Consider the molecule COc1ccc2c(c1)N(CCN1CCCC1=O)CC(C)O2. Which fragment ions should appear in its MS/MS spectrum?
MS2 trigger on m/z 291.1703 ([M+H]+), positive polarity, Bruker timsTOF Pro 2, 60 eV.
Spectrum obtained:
- major [30-100%]: 69.034 [C4H5O+] 84.081 [C5H10N+] 112.076 [C6H10NO+] 150.055 [C8H8NO2+]
- moderate [5-30%]: 82.066 [C5H8N+] 123.045 [C7H7O2+] 135.032 [C7H5NO2+]
- minor [0-5%]: 94.065 [C6H8N+] 95.049 [C6H7O+] 107.038 [C6H5NO+] 138.055 [C7H8NO2+] 146.060 [C9H8NO+] 149.048 [C8H7NO2+] 164.071 [C9H10NO2+]
Ion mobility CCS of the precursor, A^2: 167.3
